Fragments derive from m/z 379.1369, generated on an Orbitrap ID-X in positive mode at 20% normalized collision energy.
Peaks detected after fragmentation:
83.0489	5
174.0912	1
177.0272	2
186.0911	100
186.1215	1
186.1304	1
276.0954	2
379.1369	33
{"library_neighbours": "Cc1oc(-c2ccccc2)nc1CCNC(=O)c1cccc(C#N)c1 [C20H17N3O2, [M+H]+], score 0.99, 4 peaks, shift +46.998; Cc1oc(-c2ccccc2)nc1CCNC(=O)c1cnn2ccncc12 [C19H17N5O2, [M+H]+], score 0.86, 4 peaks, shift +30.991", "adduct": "[M+H]+", "neutral_mass": "378.1304", "candidate_formulas": "C15H30Cl2FO3P (+0.7 ppm), C18H17F3N4O2 (-1.9 ppm), C11H22F4N6S2 (+3.4 ppm); 68 CHNOPSFCl formulas within 5 ppm", "formula": "C18H17F3N4O2", "fragments": "186.0911 C12H12NO+", "smiles": "Cc1oc(-c2ccccc2)nc1CCNC(=O)c1cn(C)nc1C(F)(F)F"}
